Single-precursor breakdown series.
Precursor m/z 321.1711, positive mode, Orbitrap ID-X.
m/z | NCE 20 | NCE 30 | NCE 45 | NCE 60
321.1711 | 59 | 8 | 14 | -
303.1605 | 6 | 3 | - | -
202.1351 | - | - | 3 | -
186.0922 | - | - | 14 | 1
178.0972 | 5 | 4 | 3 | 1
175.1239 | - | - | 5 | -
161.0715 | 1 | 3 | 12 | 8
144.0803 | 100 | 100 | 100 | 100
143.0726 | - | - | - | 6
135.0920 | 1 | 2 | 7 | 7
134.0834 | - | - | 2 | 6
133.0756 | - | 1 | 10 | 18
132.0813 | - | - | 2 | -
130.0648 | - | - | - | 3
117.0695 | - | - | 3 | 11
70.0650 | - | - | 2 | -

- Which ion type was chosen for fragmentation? [M+H]+
- What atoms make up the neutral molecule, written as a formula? C19H20N4O
- Elucidated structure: C1CCCc2c1ncnc2C(=O)NCCc1c[nH]c2ccccc12
